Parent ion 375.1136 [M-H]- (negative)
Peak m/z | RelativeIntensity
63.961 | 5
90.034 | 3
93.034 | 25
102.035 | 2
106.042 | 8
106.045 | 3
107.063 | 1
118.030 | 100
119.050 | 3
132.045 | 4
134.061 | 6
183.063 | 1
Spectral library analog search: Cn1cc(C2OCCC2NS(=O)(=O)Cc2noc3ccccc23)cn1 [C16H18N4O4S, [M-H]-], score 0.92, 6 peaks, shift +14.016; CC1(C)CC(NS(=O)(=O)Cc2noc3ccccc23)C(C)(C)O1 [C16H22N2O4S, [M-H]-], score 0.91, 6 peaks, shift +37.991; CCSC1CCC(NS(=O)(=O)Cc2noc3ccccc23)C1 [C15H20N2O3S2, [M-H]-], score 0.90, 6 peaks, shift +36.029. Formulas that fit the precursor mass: C17H20N4O4S (+0.9 ppm), C12H24O13 (-2.2 ppm), C18H13FN8O (+3.3 ppm), C23H21O3P (-5.2 ppm), C20H22ClFN2S (+8.6 ppm); 127 CHNOPSFCl formulas within 10 ppm. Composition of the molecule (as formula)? C17H20N4O4S. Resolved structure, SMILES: CCn1cc(C2OCCC2NS(=O)(=O)Cc2noc3ccccc23)cn1. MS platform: Bruker timsTOF Pro 2. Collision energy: 60 eV. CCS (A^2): 185.6.
